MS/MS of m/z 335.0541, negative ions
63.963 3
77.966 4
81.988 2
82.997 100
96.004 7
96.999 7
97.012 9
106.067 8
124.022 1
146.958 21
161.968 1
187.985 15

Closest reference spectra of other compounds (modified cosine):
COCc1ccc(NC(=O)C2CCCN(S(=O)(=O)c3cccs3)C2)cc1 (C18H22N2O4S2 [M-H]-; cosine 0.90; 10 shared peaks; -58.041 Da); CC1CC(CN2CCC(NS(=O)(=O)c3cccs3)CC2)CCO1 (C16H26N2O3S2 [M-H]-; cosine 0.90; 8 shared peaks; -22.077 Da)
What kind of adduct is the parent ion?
[M-H]-
So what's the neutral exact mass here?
336.0602
Which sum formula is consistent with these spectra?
C15H16N2O3S2
What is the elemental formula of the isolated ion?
C15H15N2O3S2-
Exercise: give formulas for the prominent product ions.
187.985 C6H6NO2S2-, 146.958 C4H3O2S2-, 106.067 C7H8N-, 82.997 C4H3S-, 77.966 NO2S-
Going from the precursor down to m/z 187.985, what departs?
C9H9NO
Detected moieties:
lactam, sulfonamide, benzene ring, thiophene
Name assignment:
N-[1-(4-methylphenyl)-2-oxopyrrolidin-3-yl]thiophene-2-sulfonamide
Connectivity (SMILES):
c1cc(N2CCC(NS(=O)(=O)c3cccs3)C2=O)ccc1C
Instrument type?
Bruker timsTOF Pro 2
Energy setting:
60 eV
CCS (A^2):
180.6
